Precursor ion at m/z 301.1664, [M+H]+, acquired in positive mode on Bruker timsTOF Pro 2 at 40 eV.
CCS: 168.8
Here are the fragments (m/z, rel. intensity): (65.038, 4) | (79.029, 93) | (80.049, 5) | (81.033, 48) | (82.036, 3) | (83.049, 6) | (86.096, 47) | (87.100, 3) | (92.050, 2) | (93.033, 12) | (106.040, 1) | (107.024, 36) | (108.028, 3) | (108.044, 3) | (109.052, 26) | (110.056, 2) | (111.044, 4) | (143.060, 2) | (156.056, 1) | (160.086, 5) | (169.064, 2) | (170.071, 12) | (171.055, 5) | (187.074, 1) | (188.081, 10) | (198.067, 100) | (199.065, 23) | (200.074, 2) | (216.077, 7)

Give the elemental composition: C16H20N4O2
Which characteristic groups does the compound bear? amide, tertiary amine, piperidine, furan
Structure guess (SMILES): O=C(NCC(c1ccco1)N1CCCCC1)c1cnccn1
